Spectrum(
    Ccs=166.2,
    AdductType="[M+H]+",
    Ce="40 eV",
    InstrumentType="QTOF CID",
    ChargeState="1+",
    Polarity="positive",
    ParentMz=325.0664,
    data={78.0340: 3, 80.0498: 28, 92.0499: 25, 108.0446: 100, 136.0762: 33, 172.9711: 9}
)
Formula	C13H17BrN4O
Groups	secondary amine; pyridine; pyrazole; aryl bromide
Smiles	CCOc1ncccc1CNCc1nn(C)cc1Br
